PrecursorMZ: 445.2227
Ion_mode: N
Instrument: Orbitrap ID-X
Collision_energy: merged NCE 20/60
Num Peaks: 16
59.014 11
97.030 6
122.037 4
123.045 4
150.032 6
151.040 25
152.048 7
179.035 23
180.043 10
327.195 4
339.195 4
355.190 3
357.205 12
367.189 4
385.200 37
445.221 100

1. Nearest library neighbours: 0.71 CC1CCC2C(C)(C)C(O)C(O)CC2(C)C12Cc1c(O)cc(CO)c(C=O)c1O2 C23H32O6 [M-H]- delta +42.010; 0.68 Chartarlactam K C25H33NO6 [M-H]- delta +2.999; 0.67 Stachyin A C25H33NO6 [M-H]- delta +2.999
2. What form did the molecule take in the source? [M-H]-
3. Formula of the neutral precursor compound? C25H34O7
4. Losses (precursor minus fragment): C2H4O2 (acetic acid) to 385.200
5. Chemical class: Benzofurans
6. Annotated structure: CC(=O)OC1C(O)CC2(C)C(CCC(C)C23Cc2c(O)cc(CO)c(C=O)c2O3)C1(C)C
7. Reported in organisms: Stachybotrys chartarum
